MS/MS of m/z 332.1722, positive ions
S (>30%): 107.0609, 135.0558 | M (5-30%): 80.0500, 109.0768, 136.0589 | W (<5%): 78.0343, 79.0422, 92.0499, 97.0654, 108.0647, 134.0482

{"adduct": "[M+H]+", "candidate_formulas": "C16H21N5O3 (+1.5 ppm), C13H25ClF3N3O (+3.3 ppm), C8H26ClN9OS (-6.1 ppm), C10H26ClN5O5 (+8.1 ppm), C9H26N5O6P (+8.6 ppm); 35 CHNOPSFCl formulas within 10 ppm", "formula": "C16H21N5O3", "fragments": "135.0558 C7H7N2O+, 109.0768 C6H9N2+, 107.0609 C6H7N2+, 92.0499 C6H6N+, 80.0500 C5H6N+", "smiles": "Cc1noc(C(NC(=O)Nc2cnccc2C)C2CCOCC2)n1", "name": "1-[(3-methyl-1,2,4-oxadiazol-5-yl)(oxan-4-yl)methyl]-3-(4-methylpyridin-3-yl)urea", "instrument": "Bruker timsTOF Pro 2", "collision_energy": "60 eV", "ccs": "186.7"}
